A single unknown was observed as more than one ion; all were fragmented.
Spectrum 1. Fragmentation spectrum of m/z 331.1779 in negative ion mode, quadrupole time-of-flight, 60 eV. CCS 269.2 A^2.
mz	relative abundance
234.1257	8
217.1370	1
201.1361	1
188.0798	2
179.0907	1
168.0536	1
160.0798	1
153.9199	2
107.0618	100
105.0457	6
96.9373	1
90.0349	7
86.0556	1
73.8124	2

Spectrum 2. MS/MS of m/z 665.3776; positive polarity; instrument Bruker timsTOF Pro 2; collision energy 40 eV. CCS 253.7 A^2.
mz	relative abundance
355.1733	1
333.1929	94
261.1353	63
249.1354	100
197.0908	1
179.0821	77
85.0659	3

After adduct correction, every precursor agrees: 332.1852 from 331.1779 as [M-H]-, 332.1852 from 665.3776 as [2M+H]+.
1. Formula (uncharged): C17H24N4O3
2. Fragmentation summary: from the [M-H]- precursor, 234.1257 C12H16N3O2-; 107.0618 C6H7N2-; 105.0457 C6H5N2-; 90.0349 C6H4N-
3. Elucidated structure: C(CC#N)N(C(=O)c1n[nH]c2c1CC(C)OC2C)C1CCOCC1
